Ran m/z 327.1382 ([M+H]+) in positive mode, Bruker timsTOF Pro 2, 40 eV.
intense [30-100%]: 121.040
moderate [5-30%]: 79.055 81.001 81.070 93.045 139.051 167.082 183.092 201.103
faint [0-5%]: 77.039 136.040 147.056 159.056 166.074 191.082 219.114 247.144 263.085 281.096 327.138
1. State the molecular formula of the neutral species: C15H22N2O4S
2. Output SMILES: CCOC(=O)c1cccnc1NC1CCC(S(C)(=O)=O)CC1
